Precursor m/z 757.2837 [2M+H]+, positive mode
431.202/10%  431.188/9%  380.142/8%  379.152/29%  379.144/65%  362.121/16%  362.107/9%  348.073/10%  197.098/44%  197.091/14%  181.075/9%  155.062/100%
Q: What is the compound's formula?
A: C22H19FN2O3
Q: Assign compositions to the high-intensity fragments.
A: 155.062 C7H8FN2O+
Q: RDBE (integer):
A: 14
Q: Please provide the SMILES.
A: CC(Oc1ccc(-c2ccccc2)cc1)C(=O)Nc1ccc(F)c(C(N)=O)c1
Q: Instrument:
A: Bruker timsTOF Pro 2
Q: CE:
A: 40 eV
Q: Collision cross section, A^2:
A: 266.2
